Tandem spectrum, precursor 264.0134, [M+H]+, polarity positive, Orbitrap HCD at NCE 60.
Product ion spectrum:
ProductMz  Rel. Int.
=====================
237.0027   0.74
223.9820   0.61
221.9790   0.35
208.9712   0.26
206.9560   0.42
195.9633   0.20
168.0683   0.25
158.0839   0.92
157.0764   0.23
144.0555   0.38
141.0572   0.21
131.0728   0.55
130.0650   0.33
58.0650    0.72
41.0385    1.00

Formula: C11H10BrN3
Smiles: C=CCNc1ncnc2ccc(Br)cc12
Name: SMER28
